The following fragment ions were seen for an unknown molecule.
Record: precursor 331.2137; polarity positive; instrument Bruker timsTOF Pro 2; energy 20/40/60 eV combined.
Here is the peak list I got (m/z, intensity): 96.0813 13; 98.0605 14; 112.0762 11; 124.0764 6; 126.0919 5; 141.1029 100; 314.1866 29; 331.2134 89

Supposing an [M+H]+ ion, M works out to 331.2137 - 1.0073 = 330.2064 Da.
20 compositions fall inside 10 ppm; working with C18H26N4O2 (+2.6 ppm; RDBE 8).
Can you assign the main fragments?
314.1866 C18H24N3O2+, loss of ammonia (H3N)
141.1029 C7H13N2O+, loss of C11H14N2O
126.0919 C7H12NO+, loss of C11H15N3O
124.0764 C7H10NO+, loss of C11H17N3O
112.0762 C6H10NO+, loss of C12H17N3O
98.0605 C5H8NO+, loss of C13H19N3O
96.0813 C6H10N+, loss of C12H17N3O2
Everything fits c1ccc(N2CCN(C(=O)CN3CCC(C(N)=O)CC3)CC2)cc1, a C18H26N4O2 molecule.
